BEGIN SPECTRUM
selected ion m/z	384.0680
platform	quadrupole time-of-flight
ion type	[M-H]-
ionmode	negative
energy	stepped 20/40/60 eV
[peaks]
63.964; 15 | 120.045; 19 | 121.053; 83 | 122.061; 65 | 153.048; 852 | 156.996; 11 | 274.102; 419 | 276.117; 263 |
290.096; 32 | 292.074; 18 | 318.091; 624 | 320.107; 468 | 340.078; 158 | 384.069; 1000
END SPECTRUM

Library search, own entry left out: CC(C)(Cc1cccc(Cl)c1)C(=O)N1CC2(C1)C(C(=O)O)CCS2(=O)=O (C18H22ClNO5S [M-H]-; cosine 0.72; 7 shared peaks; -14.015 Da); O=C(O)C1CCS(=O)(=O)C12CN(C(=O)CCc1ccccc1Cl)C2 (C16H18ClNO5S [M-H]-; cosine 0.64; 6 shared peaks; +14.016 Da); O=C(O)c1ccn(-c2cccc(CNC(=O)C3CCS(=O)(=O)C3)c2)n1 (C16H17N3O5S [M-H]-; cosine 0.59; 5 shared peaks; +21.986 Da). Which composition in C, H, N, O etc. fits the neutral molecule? C17H20ClNO5S. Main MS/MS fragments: 320.107 C17H19ClNO3-, 318.091 C17H17ClNO3-, 276.117 C16H19ClNO-, 274.102 C16H17ClNO-, 153.048 C9H10Cl-. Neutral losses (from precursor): O2S (sulfur dioxide) to 320.107. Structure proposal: CC(C)(C(=O)N1CC2(C1)C(C(=O)O)CCS2(=O)=O)c1cccc(Cl)c1. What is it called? 2-[2-(3-chlorophenyl)-2-methylpropanoyl]-5,5-dioxo-5lambda6-thia-2-azaspiro[3.4]octane-8-carboxylic acid.
